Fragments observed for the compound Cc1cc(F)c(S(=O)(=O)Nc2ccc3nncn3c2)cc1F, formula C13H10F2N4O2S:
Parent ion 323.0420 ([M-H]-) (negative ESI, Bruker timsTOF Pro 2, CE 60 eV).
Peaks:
mz,intensity,formula
107.031,69,
119.036,11,
127.037,24,C7H5F2-
131.036,16,C6H3N4-
132.044,10,
133.052,100,C6H5N4-
134.043,21,
CCS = 167.9
